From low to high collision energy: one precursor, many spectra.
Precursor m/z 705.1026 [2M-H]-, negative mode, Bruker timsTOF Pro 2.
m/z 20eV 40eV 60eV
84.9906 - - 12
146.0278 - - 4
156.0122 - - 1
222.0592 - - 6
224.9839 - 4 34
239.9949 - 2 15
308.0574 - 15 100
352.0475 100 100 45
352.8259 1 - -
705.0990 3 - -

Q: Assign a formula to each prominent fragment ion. 308.0574 C12H13F3NO3S-, 224.9839 C7H4F3O3S-, 84.9906 CF3O-
What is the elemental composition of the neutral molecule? C13H14F3NO5S
Give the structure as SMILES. O=C(O)C1CCN(S(=O)(=O)c2cccc(OC(F)(F)F)c2)CC1
